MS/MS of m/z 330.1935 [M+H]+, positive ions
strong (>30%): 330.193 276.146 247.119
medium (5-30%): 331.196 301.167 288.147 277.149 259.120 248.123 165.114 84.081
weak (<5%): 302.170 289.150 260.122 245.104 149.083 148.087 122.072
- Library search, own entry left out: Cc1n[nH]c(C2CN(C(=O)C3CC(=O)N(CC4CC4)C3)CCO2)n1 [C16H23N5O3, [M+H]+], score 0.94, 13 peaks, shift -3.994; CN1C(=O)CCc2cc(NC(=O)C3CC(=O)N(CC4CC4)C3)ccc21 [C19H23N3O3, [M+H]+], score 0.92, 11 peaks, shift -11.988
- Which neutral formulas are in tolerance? C17H23N5O2 (+3.2 ppm), C11H25F2N5O4 (-3.8 ppm), C12H24ClN9 (+5.8 ppm); 25 CHNOPSFCl formulas within 10 ppm
- So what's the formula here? C17H23N5O2
- Ion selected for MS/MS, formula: C17H24N5O2+
- Assign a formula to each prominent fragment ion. 301.167 C16H21N4O2+; 288.147 C14H18N5O2+; 276.146 C13H18N5O2+; 259.120 C13H15N4O2+; 247.119 C12H15N4O2+; 165.114 C8H13N4+; 148.087 C8H10N3+; 84.081 C5H10N+
- Key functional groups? amide; lactam; piperazine; pyrimidine
- Deduced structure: O=C1CC(C(=O)N2CCN(c3ncccn3)CC2)CN1CC1CC1
- Which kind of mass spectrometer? Bruker timsTOF Pro 2
- Which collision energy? 20 eV
- CCS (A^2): 170.9
